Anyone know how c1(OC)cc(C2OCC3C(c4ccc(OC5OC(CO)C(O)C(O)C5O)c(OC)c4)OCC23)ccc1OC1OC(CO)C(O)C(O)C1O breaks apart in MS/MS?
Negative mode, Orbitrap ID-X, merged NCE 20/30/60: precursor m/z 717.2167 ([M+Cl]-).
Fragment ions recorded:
136.0163 110
151.0398 298 C8H7O3-
287.0816 270
357.1330 999
519.1861 705 C26H31O11-
717.2117 297
